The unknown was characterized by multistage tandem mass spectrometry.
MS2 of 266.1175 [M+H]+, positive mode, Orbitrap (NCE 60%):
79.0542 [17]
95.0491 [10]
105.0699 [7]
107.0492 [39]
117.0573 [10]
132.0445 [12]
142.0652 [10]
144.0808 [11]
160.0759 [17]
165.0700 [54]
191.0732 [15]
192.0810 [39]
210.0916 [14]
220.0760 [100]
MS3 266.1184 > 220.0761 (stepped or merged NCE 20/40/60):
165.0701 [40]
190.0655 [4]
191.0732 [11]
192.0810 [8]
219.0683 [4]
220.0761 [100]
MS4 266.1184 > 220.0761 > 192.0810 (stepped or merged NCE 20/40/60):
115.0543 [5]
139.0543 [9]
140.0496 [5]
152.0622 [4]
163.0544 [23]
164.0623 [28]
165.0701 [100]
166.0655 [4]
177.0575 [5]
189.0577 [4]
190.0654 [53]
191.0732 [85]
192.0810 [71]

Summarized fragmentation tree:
C17H16NO2+ -(C2H6O)-> C15H10NO+ -(CO)-> C14H10N+
- Identify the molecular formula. C17H15NO2
- Give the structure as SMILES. c1cccc(C=C2C(=O)Nc3ccccc32)c1OCC
